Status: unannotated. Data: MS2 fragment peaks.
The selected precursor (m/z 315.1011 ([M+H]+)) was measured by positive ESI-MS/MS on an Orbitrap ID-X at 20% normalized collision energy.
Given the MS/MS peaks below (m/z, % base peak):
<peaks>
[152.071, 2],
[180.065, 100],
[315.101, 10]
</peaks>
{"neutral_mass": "314.0936", "precursor_ion": "C13H19N2O5S+", "fragments": "180.065 C9H10NO3+", "formula": "C13H18N2O5S", "rdbe": "6", "groups": "amide, sulfone, methoxy, pyridine", "smiles": "COc1cn(CC(=O)NC2CCS(=O)(=O)C2)c(C)cc1=O"}
